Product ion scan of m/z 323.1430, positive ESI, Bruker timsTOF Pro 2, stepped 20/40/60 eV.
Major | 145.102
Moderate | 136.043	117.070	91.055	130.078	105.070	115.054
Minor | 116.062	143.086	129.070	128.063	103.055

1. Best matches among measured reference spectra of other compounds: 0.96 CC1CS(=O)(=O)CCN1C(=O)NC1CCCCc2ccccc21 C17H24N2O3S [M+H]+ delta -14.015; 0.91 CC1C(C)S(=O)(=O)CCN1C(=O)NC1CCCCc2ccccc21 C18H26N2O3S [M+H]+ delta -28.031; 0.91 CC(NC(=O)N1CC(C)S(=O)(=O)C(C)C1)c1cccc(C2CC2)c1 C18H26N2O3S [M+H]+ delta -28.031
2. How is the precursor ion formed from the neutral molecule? [M+H]+
3. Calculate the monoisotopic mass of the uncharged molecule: 322.1351
4. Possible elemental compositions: C16H19F5O (+0.4 ppm), C16H20ClFN4 (-1.0 ppm), C16H22N2O3S (+1.9 ppm), C15H27ClO3S (-3.8 ppm), C18H20F2O3 (-7.2 ppm); 44 CHNOPSFCl formulas within 10 ppm
5. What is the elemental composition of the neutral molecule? C16H22N2O3S
6. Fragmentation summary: 145.102 C11H13+, 136.043 C4H10NO2S+, 130.078 C10H10+, 117.070 C9H9+, 91.055 C7H7+
7. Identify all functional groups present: sulfone; urea; benzene ring
8. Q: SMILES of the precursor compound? O=C(NC1CCS(=O)(=O)C1)NC1CCCCc2ccccc21
